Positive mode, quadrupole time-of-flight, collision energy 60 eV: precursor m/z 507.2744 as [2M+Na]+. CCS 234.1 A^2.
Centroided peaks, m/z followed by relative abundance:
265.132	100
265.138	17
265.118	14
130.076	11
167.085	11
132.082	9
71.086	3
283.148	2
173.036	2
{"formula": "C15H18N2O", "rdbe": "8", "groups": "amide, benzene ring, indole", "smiles": "Cn1cc(C(=O)NC2CCCC2)c2ccccc21"}
